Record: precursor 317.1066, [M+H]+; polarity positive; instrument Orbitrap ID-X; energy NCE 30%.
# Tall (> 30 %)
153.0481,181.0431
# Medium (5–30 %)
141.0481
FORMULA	C15H16N4O2S
NAME	2-[(4,6-dimethyl-2-pyrimidinyl)sulfanyl]-N'-(3-hydroxybenzylidene)acetohydrazide
SMILES	c1(C)cc(C)nc(SCC(=O)NN=Cc2cccc(O)c2)n1
